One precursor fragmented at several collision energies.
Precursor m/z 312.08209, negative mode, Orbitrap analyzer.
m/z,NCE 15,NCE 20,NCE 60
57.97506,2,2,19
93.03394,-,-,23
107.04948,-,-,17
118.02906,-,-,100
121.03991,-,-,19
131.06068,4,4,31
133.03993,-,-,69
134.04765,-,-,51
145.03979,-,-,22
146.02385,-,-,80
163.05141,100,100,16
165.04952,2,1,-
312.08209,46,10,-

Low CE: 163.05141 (C8H7N2O2-) most intense. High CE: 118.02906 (C7H4NO-) most intense.
Adduct: [M-H]-
Formula: C16H15N3O2S
Smiles: Cc1cccc(NC(=S)NN=Cc2ccc3c(c2)OCO3)c1
